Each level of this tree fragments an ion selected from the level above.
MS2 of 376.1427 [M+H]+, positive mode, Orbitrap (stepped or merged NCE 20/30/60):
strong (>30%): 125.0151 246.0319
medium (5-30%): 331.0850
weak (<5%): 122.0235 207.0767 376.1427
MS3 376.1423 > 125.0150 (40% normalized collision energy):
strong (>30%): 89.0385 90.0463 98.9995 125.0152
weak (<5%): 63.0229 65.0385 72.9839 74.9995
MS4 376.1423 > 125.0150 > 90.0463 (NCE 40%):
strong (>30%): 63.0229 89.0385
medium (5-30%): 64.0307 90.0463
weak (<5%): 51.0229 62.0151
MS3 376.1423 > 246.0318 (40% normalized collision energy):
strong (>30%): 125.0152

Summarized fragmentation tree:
C19H23ClN3O3+ -(C12H17N3O3)-> C7H6Cl+ -(Cl)-> C7H6+
C19H23ClN3O3+ -(C6H14N2O)-> C13H9ClNO2+
1. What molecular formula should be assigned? C19H22ClN3O3
2. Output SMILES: CCN(CC(=O)N(C)C)C(=O)c1ccc(=O)n(Cc2ccccc2Cl)c1
